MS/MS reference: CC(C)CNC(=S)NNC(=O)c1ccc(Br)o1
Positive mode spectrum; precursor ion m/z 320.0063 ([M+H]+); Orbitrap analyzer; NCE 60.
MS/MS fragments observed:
57.0697 68
59.0238 97
59.9900 14
98.0472 12
118.9488 49
146.9438 100
172.9233 42
204.9609 17
